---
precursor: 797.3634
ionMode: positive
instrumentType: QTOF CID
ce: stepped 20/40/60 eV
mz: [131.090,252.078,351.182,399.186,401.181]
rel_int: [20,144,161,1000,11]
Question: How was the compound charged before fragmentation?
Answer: [2M+H]+
Question: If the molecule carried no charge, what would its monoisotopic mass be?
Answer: 398.1776
Question: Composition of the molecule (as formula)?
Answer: C21H26N4O2S
Question: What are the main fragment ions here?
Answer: 351.182 C20H23N4O2+, 252.078 C14H10N3O2+
Question: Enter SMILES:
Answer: S(C)C(CC)(CC)CNC(=O)c1cccc(-c2c[nH]c3nc(=O)n(C)c-3c2)c1
